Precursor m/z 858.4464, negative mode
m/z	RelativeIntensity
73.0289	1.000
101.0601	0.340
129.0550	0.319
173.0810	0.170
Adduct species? [M+HCOO]-
neutral_monoisotopic_mass: 813.4511
Neutral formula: C41H67NO15
Assign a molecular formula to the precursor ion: C42H68NO17-
What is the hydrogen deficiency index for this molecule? 9
Suggested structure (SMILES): CCC(=O)OC1CC(=O)OC(C)CC=CC=CC(O)C(C)CC(CC=O)C(OC2OC(C)C(OC3CC(C)(O)C(OC(=O)CC)C(C)O3)C(N(C)C)C2O)C1OC
Name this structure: Midecamycin
In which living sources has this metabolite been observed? Streptomyces mycarofaciens, Streptomyces fradiae
Instrument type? Orbitrap ID-X
Which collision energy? NCE 20
